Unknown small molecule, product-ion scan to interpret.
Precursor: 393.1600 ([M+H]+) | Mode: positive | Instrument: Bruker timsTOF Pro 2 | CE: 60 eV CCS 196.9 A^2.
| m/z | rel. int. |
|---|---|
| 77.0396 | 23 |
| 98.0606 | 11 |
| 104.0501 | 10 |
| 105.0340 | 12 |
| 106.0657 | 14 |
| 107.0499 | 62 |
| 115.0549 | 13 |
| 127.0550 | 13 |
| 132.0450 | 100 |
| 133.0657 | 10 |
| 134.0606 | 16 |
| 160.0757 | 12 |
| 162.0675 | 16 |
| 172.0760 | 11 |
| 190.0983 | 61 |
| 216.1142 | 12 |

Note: [M+H]+ assumed; M = 393.1600 - 1.0073 = 392.1527 Da.
Taking C18H24N4O4S from the 133 candidates at 10 ppm (+2.3 ppm error, RDBE 9).
Key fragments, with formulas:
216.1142 C12H14N3O+, loss of C6H11NO3S
190.0983 C10H12N3O+, loss of C8H13NO3S
162.0675 C8H8N3O+, loss of C10H17NO3S
107.0499 C7H7O+, loss of C11H18N4O3S
105.0340 C7H5O+, loss of C11H20N4O3S
98.0606 C5H8NO+, loss of C13H17N3O3S
77.0396 C6H5+, loss of C12H20N4O4S; phenyl
ID: CCOc1ccc(-c2cn(C3CN(C(=O)CS(=O)(=O)C(C)C)C3)nn2)cc1  FORMULA: C18H24N4O4S
